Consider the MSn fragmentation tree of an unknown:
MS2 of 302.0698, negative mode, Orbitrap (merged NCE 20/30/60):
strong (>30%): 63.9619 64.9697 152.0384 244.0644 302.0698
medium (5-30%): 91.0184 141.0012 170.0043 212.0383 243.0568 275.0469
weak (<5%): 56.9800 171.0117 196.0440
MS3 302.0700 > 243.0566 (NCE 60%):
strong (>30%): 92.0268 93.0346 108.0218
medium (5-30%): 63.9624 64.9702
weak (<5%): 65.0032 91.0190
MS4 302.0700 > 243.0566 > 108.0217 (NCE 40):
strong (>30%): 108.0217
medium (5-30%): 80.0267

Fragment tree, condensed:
C12H16NO6S- -(C2H3O2)-> C10H13NO4S- -(C4H9NO2S)-> C6H4O2-
Adduct	[M-H]-
Formula	C12H17NO6S
Smiles	COCCN(C)S(=O)(=O)c1ccc(C(=O)O)cc1OC
